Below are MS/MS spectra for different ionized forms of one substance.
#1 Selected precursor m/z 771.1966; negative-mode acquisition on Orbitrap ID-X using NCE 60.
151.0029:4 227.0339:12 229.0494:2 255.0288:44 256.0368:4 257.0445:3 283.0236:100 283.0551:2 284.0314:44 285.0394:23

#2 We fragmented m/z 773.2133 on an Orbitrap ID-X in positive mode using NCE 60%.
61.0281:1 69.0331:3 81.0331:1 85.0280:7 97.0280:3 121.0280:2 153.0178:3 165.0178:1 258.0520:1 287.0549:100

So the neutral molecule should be 772.2039 from 771.1966 as [M-H]-; 772.2060 from 773.2133 as [M+H]+.
Question: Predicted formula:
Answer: C33H40O21
Question: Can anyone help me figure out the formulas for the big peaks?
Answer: from the [M+H]+ precursor, 287.0549 C15H11O6+; 85.0280 C4H5O2+
Question: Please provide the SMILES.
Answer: O=c1c(OC2OC(CO)C(O)C(O)C2OC2OC(CO)C(O)C(O)C2O)c(-c2ccc(O)cc2)oc2cc(OC3OC(CO)C(O)C(O)C3O)cc(O)c12
Question: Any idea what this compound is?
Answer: Kaempferol 3-sophoroside-7-glucoside
Question: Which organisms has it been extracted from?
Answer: Equisetum ramosissimum, Crocus sativus, Brassica napus, Equisetum hyemale and 3 more
